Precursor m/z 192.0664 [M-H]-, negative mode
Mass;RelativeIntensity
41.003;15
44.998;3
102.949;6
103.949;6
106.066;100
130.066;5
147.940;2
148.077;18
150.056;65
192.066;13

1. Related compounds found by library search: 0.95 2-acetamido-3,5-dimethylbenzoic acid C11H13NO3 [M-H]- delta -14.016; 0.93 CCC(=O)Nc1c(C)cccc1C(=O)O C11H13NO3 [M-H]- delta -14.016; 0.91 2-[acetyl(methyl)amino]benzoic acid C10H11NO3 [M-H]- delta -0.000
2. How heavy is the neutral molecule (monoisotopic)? 193.0739
3. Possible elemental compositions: C8H13F2NS (0.0 ppm), C10H11NO3 (-1.1 ppm), C5H12ClN5O (+3.3 ppm)
4. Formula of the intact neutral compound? C10H11NO3
5. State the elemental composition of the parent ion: C10H10NO3-
6. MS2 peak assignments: 150.056 C8H8NO2-; 148.077 C9H10NO-; 106.066 C7H8N-
7. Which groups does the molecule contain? carboxylic acid; amide; benzene ring
8. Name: 2-Acetamido-3-methylbenzoic acid
9. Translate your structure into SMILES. CC(=O)Nc1c(C)cccc1C(=O)O
10. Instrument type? Orbitrap ID-X
11. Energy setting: stepped or merged NCE 20/30/60
